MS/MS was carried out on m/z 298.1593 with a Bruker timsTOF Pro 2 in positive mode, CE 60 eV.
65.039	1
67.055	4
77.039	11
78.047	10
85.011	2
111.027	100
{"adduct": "[M+H]+", "candidate_formulas": "C11H24FN3O3S (-0.7 ppm), C9H18F3N7O (-1.6 ppm), C14H23N3O2S (+3.1 ppm); 21 CHNOPSFCl formulas within 10 ppm", "formula": "C14H23N3O2S", "groups": "tertiary amine, urea, morpholine, thiophene", "smiles": "Cc1csc(CNC(=O)N2CCOC(CN(C)C)C2)c1"}
